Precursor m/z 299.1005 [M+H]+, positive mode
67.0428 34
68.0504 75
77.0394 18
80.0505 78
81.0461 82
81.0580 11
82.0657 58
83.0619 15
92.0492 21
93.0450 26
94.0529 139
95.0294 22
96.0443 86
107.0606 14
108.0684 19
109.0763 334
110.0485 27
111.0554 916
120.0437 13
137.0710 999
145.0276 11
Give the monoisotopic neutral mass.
298.0929
Anyone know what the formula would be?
C14H13F3N2O2
Which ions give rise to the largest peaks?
137.0710 C7H9N2O+, 111.0554 C5H7N2O+, 109.0763 C6H9N2+
Inferred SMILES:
c1(=O)cc(C)cnn1CCOc1ccccc1C(F)(F)F
What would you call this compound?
5-methyl-2-{2-[2-(trifluoromethyl)phenoxy]ethyl}-2,3-dihydropyridazin-3-one
Instrument:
Bruker timsTOF Pro 2
CE:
60 eV
CCS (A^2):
229.4
